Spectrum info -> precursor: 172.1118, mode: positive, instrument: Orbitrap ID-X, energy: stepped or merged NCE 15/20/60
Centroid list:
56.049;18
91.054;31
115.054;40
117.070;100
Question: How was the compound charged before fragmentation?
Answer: [M+H]+
Question: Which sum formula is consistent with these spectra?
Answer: C12H13N
Question: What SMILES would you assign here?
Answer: c1cccc2c1CCC2NCC#C
Question: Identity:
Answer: rasagiline
